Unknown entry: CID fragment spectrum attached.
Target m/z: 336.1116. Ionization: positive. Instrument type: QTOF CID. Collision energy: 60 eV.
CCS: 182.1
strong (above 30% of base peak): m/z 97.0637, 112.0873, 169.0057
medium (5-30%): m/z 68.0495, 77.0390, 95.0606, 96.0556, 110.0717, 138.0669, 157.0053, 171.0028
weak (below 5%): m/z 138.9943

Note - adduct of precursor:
[M+H]+
Composition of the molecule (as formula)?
C16H18ClN3O3
Identify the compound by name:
2-(9-chloro-3,4-dihydro-2H-1,5-benzodioxepin-7-yl)-N-(1,3-dimethyl-1H-pyrazol-5-yl)acetamide
Identify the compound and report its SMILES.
c12cc(CC(=O)Nc3cc(C)nn3C)cc(Cl)c1OCCCO2
